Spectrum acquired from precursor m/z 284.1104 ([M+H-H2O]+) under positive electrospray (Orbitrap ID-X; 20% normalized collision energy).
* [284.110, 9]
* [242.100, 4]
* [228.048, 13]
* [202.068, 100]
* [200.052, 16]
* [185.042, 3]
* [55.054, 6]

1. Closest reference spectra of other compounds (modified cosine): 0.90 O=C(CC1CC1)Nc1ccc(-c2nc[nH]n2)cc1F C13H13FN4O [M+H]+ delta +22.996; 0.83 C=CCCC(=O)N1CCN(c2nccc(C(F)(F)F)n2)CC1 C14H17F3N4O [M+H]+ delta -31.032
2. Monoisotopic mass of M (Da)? 301.1136
3. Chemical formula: C17H19NO2S
4. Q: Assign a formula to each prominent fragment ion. 242.100 C15H16NS+, 228.048 C13H10NOS+, 202.068 C12H12NS+, 200.052 C12H10NS+, 55.054 C4H7+
5. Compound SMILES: O=C(CC1CC1)NCC(O)c1ccc(-c2cccs2)cc1
